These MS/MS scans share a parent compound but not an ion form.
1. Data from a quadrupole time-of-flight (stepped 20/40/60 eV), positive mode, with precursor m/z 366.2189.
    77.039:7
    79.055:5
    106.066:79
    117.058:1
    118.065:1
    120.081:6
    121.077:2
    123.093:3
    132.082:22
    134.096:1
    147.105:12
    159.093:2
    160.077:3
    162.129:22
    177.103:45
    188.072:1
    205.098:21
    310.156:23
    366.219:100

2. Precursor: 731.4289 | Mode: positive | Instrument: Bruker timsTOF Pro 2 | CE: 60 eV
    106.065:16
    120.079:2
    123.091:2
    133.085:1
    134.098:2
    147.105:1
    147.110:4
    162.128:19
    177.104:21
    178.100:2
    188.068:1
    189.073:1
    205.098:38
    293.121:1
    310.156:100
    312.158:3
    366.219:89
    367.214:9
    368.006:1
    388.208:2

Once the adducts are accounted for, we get 365.2116 from 366.2189 as [M+H]+, 365.2108 from 731.4289 as [2M+H]+.
formula	C22H27N3O2
fragments	from the [2M+H]+ precursor, 366.219 C22H28N3O2+, 310.156 C18H20N3O2+, 205.098 C11H13N2O2+, 177.104 C10H13N2O+, 162.128 C11H16N+
smiles	CCC(C)c1ccccc1N1CC(C(=O)NCc2ccc(C)nc2)CC1=O
